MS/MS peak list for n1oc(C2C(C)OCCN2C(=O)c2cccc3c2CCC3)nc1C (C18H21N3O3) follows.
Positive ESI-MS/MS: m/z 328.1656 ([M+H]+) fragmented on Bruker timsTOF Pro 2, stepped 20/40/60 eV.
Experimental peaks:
145.065 1.00 / 117.070 0.44 / 115.054 0.30 / 91.054 0.13
CCS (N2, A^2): 175.7
